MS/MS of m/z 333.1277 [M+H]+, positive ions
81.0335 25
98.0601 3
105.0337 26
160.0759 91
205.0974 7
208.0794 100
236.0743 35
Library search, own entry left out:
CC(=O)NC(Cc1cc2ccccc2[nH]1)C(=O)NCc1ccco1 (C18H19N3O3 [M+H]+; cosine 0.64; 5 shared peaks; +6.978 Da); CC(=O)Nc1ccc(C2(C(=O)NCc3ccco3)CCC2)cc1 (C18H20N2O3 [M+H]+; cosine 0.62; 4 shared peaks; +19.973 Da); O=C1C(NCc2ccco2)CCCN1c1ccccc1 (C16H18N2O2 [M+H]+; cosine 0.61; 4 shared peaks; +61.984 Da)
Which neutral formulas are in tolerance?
C9H22ClFN6O2S (+2.0 ppm), C17H20N2O3S (+2.9 ppm), C11H22F2N2O5S (-4.0 ppm), C9H25ClN6OS2 (-4.7 ppm); 36 CHNOPSFCl formulas within 5 ppm
What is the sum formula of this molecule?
C17H20N2O3S
Any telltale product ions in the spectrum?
105.0337 = benzoyl
Detected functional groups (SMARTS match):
amide; thioether; benzene ring; furan
Top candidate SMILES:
c1cccc(C(=O)NC(CCSC)C(=O)NCc2ccco2)c1
MS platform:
Orbitrap ID-X
CE:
NCE 20
